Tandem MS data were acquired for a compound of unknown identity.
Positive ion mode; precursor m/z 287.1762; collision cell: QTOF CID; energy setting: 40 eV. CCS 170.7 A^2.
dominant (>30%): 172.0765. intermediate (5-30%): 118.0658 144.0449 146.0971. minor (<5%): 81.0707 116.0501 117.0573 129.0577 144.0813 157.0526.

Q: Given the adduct [M+H]+, what is the neutral mass? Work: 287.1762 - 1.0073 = 286.1689 Da.
Candidate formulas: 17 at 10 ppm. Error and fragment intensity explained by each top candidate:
C8H24FN6O2P +2.4 ppm, 87%
C17H22N2O2 +2.8 ppm, 100%
C7H20F2N8O2 +4.2 ppm, 80%
C12H23ClN6 +5.8 ppm, 78%
C10H19FN8O +8.2 ppm, 83%
The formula C17H22N2O2 best accounts for the observed fragments, at +2.8 ppm and RDBE 8.
Peak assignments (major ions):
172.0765 C11H10NO+, loss of C6H13NO
146.0971 C10H12N+, loss of C7H11NO2
144.0813 C10H10N+, loss of C7H13NO2
144.0449 C9H6NO+, loss of C8H17NO
118.0658 C8H8N+, loss of C9H15NO2
116.0501 C8H6N+, loss of C9H17NO2
Structural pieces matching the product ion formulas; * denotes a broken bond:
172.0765 *C(=O)c1cn(CC)c2ccccc12
146.0971 *c1cn(CC)c2ccccc12
144.0813 *c1cn(CC)c2ccccc12
144.0449 *C(=O)c1cn(*)c2ccccc12
Solution: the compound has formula C17H22N2O2 and SMILES CCn1cc(C(=O)NC2(CO)CCCC2)c2ccccc21.
